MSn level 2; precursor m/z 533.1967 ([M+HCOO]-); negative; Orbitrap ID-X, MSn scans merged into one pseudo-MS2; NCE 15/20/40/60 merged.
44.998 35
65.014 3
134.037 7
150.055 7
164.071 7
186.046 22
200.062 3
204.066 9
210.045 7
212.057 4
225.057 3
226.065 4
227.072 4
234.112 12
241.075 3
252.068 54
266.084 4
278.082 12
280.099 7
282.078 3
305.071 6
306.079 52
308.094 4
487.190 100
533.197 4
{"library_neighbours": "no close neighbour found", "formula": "C26H25FN6O3", "fragments": "487.190 C26H24FN6O3-", "smiles": "COc1ccc(C(C)NC(=O)CCc2nnc3c4cc(-c5ccc(F)cc5)nn4ccn23)cc1OC"}
